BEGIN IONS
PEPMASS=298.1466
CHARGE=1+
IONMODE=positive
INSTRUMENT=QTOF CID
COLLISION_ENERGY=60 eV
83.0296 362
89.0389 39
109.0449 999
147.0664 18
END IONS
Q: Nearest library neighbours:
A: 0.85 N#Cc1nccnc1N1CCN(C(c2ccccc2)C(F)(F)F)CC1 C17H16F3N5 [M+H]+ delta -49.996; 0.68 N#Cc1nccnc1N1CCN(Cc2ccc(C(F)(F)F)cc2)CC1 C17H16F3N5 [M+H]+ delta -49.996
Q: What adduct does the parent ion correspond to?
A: [M+H]+
Q: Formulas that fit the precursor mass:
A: C16H16FN5 (+1.2 ppm), C11H25ClN3O2P (+6.8 ppm), C11H22F2N3O2P (-8.2 ppm), C10H21ClFN5O2 (+8.6 ppm), C18H19NO3 (+9.5 ppm); 22 CHNOPSFCl formulas within 10 ppm
Q: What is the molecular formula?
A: C16H16FN5
Q: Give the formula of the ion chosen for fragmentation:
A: C16H17FN5+
Q: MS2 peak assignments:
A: 109.0449 C7H6F+; 89.0389 C7H5+
Q: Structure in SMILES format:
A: N#Cc1nccnc1N1CCN(Cc2cccc(F)c2)CC1
